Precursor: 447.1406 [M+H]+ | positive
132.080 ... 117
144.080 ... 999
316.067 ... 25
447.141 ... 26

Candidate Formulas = C22H26N2O4S2 (-0.2 ppm), C17H33Cl2N2O3PS (+1.5 ppm), C15H24F2N2O11 (-3.3 ppm); 143 CHNOPSFCl formulas within 5 ppm
Formula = C22H26N2O4S2
Fragments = 144.080 C10H10N+; 132.080 C9H10N+
Smiles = CCc1ccc(S(=O)(=O)C2CS(=O)(=O)CC2NCCc2c[nH]c3ccccc23)cc1
Instrument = Orbitrap ID-X
Collision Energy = 20% (normalized)
